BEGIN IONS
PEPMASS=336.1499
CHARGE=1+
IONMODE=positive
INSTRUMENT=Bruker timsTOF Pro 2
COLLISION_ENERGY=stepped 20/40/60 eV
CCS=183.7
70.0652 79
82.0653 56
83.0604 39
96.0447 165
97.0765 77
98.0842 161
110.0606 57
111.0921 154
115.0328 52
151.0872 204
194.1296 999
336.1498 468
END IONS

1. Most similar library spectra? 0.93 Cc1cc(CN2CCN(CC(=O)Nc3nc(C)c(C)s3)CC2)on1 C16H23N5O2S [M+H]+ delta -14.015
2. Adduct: [M+H]+
3. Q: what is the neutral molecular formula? C15H21N5O2S
4. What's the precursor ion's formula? C15H22N5O2S+
5. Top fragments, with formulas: 194.1296 C10H16N3O+; 151.0872 C8H11N2O+; 111.0921 C6H11N2+; 98.0842 C5H10N2+; 96.0447 C5H6NO+
6. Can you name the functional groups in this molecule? amide, tertiary amine, piperazine, thiazole
7. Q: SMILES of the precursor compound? Cc1cc(CN2CCN(CC(=O)Nc3nc(C)cs3)CC2)on1
